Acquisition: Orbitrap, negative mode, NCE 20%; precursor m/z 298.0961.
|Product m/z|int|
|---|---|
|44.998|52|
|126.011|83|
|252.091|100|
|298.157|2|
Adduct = [M+HCOO]-
Neutral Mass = 253.0982
Candidate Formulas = C11H16N3O2P (-0.5 ppm), C12H16ClN3O (-1.2 ppm), C10H12FN5O2 (+1.6 ppm), C8H17FN3O3P (-5.0 ppm); 7 CHNOPSFCl formulas within 5 ppm
Formula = C12H16ClN3O
Precursor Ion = C13H17ClN3O3-
Smiles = c1(Cl)cccc(NC(=O)NC2CCNCC2)c1
